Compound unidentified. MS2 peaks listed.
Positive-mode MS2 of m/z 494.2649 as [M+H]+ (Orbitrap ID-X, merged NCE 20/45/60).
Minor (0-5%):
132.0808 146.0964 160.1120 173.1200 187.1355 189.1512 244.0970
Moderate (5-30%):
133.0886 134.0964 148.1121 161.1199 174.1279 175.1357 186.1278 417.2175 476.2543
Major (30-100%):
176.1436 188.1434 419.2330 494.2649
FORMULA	C28H35N3O5
NAME	Paraherquamide
SMILES	CN1C(=O)C23CC4C1(CN2CCC3(C)O)CC1(C(=O)Nc2c1ccc1c2OC=CC(C)(C)O1)C4(C)C
